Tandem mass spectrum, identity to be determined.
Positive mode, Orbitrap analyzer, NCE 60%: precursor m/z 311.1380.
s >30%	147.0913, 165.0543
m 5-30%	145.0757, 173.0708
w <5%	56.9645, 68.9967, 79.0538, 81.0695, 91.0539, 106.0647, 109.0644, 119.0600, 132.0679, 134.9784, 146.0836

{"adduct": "[M+H]+", "formula": "C18H18N2O3", "smiles": "c1c(CC)c(O)cc(O)c1C(=O)Cc1nc2ccccc2n1C"}
